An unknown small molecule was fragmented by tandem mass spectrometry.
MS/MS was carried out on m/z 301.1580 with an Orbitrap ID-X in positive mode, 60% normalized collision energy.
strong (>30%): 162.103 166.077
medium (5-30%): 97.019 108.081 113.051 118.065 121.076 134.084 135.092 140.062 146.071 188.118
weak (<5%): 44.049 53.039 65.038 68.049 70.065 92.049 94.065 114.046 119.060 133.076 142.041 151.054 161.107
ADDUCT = [M+H]+
PRECURSOR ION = C15H18FN6+
FORMULA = C15H17FN6
RDBE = 10
SMILES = Fc1cncnc1N1CCN(c2cc(C3CC3)ncn2)CC1
